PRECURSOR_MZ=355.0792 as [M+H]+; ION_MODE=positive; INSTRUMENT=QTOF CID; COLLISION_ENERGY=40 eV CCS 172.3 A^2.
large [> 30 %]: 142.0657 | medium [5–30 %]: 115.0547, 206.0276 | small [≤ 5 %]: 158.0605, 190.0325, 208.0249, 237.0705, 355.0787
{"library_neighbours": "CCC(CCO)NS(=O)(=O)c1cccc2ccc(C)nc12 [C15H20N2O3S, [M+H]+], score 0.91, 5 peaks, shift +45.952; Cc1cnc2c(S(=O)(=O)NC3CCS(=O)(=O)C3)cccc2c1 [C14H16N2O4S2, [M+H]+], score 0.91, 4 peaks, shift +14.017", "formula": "C15H18N2O4S2", "precursor_ion": "C15H19N2O4S2+", "groups": "sulfone, sulfonamide, benzene ring, pyridine", "smiles": "Cc1cnc2c(S(=O)(=O)N(C)C3CCS(=O)(=O)C3)cccc2c1"}
